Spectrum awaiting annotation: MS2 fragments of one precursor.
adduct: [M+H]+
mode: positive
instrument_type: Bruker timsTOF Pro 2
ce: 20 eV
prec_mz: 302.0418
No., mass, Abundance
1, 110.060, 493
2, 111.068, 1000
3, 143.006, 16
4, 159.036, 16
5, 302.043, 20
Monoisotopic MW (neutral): 301.0340. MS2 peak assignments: 111.068 C6H9NO+, 110.060 C6H8NO+. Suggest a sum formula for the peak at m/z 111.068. C6H9NO+. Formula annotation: C13H13ClFNO2S. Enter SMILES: Cc1nc(CS(=O)Cc2ccc(F)cc2Cl)oc1C.
